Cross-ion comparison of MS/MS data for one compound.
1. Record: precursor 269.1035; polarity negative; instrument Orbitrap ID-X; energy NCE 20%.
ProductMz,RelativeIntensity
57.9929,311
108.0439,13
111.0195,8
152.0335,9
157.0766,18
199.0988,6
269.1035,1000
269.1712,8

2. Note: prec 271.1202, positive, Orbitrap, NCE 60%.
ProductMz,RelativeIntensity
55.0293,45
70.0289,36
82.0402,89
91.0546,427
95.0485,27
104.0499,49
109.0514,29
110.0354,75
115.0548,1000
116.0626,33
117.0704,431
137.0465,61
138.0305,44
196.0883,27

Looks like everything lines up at 270.1108 from 269.1035 as [M-H]-; 270.1129 from 271.1202 as [M+H]+ neutral.
FORMULA	C14H14N4O2
FRAGMENTS	from the [M-H]- precursor, 57.9929 CNO2-
SMILES	n1cc(C(=O)NO)cnc1NC1(c2ccccc2)CC1
